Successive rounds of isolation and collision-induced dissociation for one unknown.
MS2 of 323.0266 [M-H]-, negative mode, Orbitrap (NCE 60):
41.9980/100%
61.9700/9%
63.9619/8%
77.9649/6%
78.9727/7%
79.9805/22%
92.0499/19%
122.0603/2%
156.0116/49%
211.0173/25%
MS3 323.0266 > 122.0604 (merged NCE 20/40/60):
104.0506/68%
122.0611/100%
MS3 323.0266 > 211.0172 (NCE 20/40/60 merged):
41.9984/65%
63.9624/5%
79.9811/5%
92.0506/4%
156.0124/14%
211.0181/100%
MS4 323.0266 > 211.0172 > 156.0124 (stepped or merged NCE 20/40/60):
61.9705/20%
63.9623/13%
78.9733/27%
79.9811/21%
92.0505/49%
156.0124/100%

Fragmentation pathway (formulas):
C14H12ClN2O3S- -(C7H4ClNO2S)-> C7H8NO-
Q: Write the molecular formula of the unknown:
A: C14H13ClN2O3S
Q: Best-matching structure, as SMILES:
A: NS(=O)(=O)c1ccc(CNC(=O)c2ccccc2Cl)cc1
